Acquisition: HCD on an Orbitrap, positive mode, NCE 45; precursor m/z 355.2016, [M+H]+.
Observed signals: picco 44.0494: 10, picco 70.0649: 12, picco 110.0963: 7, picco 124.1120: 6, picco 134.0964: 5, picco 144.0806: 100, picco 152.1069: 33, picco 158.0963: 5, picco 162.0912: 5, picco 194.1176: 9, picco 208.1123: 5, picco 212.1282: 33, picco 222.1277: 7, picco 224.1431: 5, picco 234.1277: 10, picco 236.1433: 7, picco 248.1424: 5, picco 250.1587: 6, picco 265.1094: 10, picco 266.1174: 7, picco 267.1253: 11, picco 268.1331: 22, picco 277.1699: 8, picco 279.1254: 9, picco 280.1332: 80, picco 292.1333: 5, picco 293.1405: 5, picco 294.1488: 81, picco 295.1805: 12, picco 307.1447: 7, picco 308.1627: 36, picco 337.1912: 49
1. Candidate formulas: C21H26N2O3 (-0.1 ppm), C12H28FN6O3P (-0.4 ppm), C14H23FN8O2 (+4.3 ppm); 21 CHNOPSFCl formulas within 5 ppm
2. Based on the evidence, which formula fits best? C21H26N2O3
3. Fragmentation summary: 337.1912 C21H25N2O2+, 294.1488 C19H20NO2+, 280.1332 C18H18NO2+, 212.1282 C11H18NO3+, 144.0806 C10H10N+
4. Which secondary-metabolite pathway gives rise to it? Alkaloids / Tryptophan alkaloids / Aspidosperma-Iboga hybrid type (Vinca alkaloids)
5. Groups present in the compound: ester, alcohol, methoxy, tertiary amine, benzene ring, indole, piperidine
6. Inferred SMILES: CCC12CCCN3CCc4c(n(c5ccccc45)C(O)(C(=O)OC)C1)C32
7. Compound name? vincamine
8. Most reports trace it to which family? Apocynaceae
